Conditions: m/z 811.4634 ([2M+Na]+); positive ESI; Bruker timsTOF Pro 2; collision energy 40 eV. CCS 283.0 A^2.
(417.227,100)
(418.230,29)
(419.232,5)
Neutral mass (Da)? 394.2369
Candidate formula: C23H30N4O2
Assign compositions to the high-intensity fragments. 417.227 C23H30N4NaO2+
